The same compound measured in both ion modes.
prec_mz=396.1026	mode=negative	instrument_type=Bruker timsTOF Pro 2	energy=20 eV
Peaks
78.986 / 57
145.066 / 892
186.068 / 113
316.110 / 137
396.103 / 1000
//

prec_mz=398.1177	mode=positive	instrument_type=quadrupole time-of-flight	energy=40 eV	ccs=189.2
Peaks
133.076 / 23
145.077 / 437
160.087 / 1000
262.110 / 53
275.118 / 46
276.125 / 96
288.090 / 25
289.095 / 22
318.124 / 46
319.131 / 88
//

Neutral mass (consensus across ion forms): 397.1099 from 396.1026 as [M-H]-, 397.1104 from 398.1177 as [M+H]+
Q: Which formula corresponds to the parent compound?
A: C20H19N3O4S
Q: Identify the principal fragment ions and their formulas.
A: from the [M+H]+ precursor, 318.124 C19H16N3O2+; 160.087 C9H10N3+; 145.077 C9H9N2+
Q: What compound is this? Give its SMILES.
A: Cn1c(CNC(=O)c2oc3ccccc3c2CS(C)(=O)=O)nc2ccccc21
